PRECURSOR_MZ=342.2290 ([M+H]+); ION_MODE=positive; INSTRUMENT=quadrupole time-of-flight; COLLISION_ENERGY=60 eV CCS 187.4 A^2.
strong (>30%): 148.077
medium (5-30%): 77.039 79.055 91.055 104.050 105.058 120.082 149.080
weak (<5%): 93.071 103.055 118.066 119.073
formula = C19H27N5O
smiles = CC(C)n1cnnc1C1CCCN(C(=O)c2ccc(N(C)C)cc2)C1
